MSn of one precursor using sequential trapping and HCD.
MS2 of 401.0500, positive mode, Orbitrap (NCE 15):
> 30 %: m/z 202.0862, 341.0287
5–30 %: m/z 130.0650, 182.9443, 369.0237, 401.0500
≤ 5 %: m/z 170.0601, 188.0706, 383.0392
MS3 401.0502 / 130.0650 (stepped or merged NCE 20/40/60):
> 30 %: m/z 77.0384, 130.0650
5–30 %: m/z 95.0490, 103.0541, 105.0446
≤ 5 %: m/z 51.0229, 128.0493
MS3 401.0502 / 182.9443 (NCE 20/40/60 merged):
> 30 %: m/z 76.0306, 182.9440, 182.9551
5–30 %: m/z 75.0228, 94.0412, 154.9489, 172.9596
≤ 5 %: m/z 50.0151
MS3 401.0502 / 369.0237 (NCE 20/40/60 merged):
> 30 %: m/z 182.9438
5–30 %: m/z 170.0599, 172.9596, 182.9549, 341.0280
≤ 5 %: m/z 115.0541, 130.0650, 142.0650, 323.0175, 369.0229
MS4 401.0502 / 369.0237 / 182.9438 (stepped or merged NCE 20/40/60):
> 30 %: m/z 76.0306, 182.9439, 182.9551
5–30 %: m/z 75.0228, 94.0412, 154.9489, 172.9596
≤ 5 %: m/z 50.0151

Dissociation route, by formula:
C19H18BrN2O3+, minus C10H10BrNO3 gives C9H8N+
C19H18BrN2O3+, minus C12H14N2O2 gives C7H4BrO+
C19H18BrN2O3+, minus CH4O gives C18H14BrN2O2+, minus C11H10N2O gives C7H4BrO+
Question: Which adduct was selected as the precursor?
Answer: [M+H]+
Question: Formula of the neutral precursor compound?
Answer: C19H17BrN2O3
Question: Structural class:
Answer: Benzene and substituted derivatives / Benzoic acids and derivatives
Question: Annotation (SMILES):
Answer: c1(Br)ccc(C(=O)NC(Cc2c[nH]c3ccccc23)C(=O)OC)cc1
